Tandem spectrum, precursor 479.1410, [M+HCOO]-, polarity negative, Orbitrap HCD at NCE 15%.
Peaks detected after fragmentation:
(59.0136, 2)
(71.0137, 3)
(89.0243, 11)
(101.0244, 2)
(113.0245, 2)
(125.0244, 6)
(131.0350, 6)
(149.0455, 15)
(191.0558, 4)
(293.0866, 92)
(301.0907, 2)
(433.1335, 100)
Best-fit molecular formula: C18H26O12
Signature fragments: 59.0136 = acetate or sugar cross-ring ion
So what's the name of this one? 2-(4-Hydroxy-3-methoxyphenoxy)-6-[(3,4,5-trihydroxyoxan-2-yl)oxymethyl]oxane-3,4,5-triol
Give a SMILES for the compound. COc1cc(OC2OC(COC3OCC(O)C(O)C3O)C(O)C(O)C2O)ccc1O
Give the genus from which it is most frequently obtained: Atractylodes
